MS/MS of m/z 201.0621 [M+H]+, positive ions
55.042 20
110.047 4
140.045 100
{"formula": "C6H8N4O4", "smiles": "Cn1c([N+](=O)[O-])cnc1COC(N)=O", "name": "ronidazole", "instrument": "Orbitrap ID-X", "collision_energy": "NCE 20"}
